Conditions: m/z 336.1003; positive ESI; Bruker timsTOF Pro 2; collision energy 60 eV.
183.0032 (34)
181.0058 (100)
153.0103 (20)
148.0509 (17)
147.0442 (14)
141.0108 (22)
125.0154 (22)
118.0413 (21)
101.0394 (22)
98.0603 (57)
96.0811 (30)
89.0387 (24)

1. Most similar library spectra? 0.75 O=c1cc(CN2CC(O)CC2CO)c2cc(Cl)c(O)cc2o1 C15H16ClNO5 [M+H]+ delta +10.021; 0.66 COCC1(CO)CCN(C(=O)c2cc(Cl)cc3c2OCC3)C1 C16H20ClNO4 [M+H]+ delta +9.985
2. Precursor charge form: [M+H]+
3. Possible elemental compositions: C12H15F2N3O6 (+0.4 ppm), C17H18ClNO4 (+1.8 ppm), C16H18NO5P (+2.3 ppm), C11H10F5N7 (+3.7 ppm), C15H14FN3O5 (+3.8 ppm); 77 CHNOPSFCl formulas within 10 ppm
4. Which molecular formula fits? C17H18ClNO4
5. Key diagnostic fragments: 125.0154 = chlorobenzyl
6. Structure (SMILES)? O=c1cc(CN2CCOC3CCCC32)c2cc(Cl)c(O)cc2o1
